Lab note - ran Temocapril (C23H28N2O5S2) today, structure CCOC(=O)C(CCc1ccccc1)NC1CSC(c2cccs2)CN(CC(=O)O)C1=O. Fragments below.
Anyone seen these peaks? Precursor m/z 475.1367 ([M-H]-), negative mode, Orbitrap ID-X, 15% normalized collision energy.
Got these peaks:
       质荷比       相对强度
  475.1358          2
  441.1477          3
  287.1026        100
  243.1131         17
  140.9834         12
